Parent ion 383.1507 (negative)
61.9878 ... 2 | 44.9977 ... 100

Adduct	[M+HCOO]-
Neutral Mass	338.1525
Formula	C14H22N6O2S
Rdbe	7
Smiles	CCCS(=O)(=O)N1CCN(c2ccc3nnc(CC)n3n2)CC1
Instrument	Orbitrap ID-X
Collision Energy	20% (normalized)
